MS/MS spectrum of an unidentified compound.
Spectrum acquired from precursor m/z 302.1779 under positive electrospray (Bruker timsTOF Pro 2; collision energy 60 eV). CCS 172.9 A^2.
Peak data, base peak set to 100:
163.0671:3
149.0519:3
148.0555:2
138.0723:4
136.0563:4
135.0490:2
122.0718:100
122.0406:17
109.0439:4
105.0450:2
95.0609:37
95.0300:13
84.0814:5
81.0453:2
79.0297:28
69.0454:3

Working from [M+H]+: M = 302.1779 - 1.0073 = 301.1706 Da.
Even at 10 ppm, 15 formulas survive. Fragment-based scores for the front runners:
C16H20FN5 +1.2 ppm, 98%
C13H21F2N5O -2.6 ppm, 96%
C15H25ClFN3 -4.9 ppm, 84%
Equal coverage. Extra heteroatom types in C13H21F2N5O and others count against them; C16H20FN5 stands (+1.2 ppm, RDBE 9).
Sub-formulas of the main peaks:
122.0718 C6H8N3+, loss of C10H13FN2
122.0406 C7H5FN+, loss of C9H16N4
95.0609 C5H7N2+, loss of C11H14FN3
95.0300 C6H4F+, loss of C10H17N5
79.0297 C4H3N2+, loss of C12H18FN3
Which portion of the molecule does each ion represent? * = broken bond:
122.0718 *CCNc1cnccn1
95.0609 *CN1CCN(*)CC1
95.0300 *c1ccc(F)cc1
79.0297 *c1cnccn1
Structure: Fc1ccc(N2CCN(CCNc3cnccn3)CC2)cc1 (C16H20FN5).
